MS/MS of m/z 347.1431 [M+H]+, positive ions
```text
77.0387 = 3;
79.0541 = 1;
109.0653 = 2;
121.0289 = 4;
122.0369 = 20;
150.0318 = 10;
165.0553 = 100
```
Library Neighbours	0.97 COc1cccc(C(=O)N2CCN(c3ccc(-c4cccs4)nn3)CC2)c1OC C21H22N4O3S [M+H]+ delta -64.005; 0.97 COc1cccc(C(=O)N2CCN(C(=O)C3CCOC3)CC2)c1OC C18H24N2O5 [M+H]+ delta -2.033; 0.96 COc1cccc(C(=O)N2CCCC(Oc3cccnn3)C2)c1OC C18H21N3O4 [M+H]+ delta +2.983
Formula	C18H22N2O3S
Precursor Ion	C18H23N2O3S+
Fragments	165.0553 C9H9O3+; 122.0369 C7H6O2+; 121.0289 C7H5O2+; 77.0387 C6H5+
Rdbe	9
Smiles	COc1cccc(C(=O)N2CCC(c3nc(C)cs3)CC2)c1OC
Instrument	Bruker timsTOF Pro 2
Collision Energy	40 eV
Ccs	176.9
